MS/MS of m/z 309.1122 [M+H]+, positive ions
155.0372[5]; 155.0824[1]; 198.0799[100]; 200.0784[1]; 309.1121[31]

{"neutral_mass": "308.1040", "formula": "C14H17ClN4O2", "smiles": "O=C1NCCC1C(=O)N1CCN(c2ccc(Cl)cn2)CC1", "instrument": "Bruker timsTOF Pro 2", "collision_energy": "20 eV", "ccs": "163.8"}
